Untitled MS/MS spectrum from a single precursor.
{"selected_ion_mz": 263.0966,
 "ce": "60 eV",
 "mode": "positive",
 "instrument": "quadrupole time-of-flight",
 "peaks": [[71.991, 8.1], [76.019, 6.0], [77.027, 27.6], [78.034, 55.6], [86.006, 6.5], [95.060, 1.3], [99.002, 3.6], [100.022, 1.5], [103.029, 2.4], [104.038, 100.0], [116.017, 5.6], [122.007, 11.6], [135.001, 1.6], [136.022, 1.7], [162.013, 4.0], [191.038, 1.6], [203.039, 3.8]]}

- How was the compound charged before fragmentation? [M+H]+
- Top-ranked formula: C12H14N4OS
- Propose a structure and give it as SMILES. COC1CCN(c2nnc(-c3ccccn3)s2)C1
